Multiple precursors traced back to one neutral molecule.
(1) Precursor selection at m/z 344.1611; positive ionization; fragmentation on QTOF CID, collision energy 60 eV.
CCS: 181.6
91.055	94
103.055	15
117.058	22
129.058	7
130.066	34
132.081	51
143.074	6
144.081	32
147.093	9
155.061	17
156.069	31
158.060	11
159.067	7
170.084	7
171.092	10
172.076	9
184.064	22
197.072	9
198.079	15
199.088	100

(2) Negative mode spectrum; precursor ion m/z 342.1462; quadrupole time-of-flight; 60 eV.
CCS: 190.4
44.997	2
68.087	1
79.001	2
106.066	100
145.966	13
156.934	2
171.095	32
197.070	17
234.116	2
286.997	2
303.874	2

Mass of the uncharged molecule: 343.1538 from 344.1611 as [M+H]+, 343.1535 from 342.1462 as [M-H]-.
- Chemical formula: C18H21N3O4
- Which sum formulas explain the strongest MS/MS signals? from the [M+H]+ precursor, 199.088 C12H11N2O+, 184.064 C11H8N2O+, 156.069 C10H8N2+, 155.061 C10H7N2+, 91.055 C7H7+
- Predicted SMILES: C(C(=O)O)C1CN(C(=O)c2cnn(-c3ccccc3C)c2C)CCO1
